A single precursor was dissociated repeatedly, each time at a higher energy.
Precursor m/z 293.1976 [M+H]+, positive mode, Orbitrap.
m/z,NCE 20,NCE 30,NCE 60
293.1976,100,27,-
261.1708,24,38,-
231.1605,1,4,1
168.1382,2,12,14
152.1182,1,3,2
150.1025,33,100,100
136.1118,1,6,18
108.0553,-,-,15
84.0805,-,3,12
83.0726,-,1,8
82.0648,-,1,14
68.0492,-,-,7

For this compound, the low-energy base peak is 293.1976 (C15H25N4O2+) and the high-energy base peak is 150.1025 (C8H12N3+).
Fragments	261.1708 C14H21N4O+; 168.1382 C10H18NO+; 150.1025 C8H12N3+; 136.1118 C9H14N+; 108.0553 C5H6N3+; 84.0805 C5H10N+; 82.0648 C5H8N+
Formula	C15H24N4O2
Name	3-methoxy-1'-(1-methyl-1H-pyrazol-4-yl)-[1,3'-bipiperidin]-2'-one
Smiles	COC1CCCN(C2CCCN(c3cnn(C)c3)C2=O)C1
